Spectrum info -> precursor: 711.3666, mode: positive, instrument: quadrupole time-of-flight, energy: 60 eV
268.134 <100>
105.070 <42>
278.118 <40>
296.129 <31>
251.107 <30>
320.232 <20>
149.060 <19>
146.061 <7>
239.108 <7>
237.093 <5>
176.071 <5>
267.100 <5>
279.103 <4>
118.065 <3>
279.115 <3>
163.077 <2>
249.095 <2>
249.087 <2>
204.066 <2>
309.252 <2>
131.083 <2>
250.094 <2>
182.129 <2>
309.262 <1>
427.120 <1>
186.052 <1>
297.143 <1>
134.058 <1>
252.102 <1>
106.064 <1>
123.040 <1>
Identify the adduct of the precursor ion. [2M+H]+. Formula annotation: C21H25NO4. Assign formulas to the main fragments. 296.129 C18H18NO3+, 278.118 C18H16NO2+, 268.134 C17H18NO2+, 251.107 C17H15O2+, 237.093 C16H13O2+, 149.060 C9H9O2+, 146.061 C9H8NO+, 105.070 C8H9+. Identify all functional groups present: amide; benzene ring. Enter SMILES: CC(C)OCc1cccc(CNC(=O)Cc2ccc3c(c2)OCCO3)c1.
